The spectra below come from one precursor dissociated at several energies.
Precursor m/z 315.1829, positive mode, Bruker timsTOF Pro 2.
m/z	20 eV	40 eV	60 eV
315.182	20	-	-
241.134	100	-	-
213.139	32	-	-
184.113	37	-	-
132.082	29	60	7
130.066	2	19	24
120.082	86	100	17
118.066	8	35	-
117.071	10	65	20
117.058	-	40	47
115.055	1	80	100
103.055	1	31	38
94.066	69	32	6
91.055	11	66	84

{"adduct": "[M+H]+", "formula": "C17H22N4O2", "smiles": "CCOC(CNC(=O)Cn1cc(C2CC2)nn1)c1ccccc1"}
